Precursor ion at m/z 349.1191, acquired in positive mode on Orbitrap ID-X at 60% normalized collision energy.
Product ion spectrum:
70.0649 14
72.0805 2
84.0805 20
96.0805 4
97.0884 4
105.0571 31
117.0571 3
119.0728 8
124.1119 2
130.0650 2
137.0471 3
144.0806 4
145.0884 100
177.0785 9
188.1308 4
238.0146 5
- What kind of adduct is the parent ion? [M+H]+
- MolecularFormula: C15H19F3N2O2S
- What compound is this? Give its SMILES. O=S(=O)(c1ccc(N2CCC(N3CCCC3)C2)cc1)C(F)(F)F
